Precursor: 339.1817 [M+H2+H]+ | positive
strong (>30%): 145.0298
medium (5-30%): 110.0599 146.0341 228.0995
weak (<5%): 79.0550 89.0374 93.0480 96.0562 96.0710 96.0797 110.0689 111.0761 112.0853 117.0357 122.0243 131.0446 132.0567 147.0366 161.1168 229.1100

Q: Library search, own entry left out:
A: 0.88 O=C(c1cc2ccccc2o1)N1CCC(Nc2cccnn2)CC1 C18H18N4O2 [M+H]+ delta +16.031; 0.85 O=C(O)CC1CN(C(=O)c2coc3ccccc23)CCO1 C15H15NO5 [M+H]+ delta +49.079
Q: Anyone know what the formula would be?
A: C19H20N4O2
Q: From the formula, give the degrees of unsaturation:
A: 12
Q: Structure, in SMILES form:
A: CN(c1cccnn1)C1CCN(C(=O)c2cc3ccccc3o2)CC1
Q: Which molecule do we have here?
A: N-[1-(1-benzofuran-2-carbonyl)piperidin-4-yl]-N-methylpyridazin-3-amine
Q: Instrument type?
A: Bruker timsTOF Pro 2
Q: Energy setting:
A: 40 eV
Q: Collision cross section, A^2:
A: 191.5
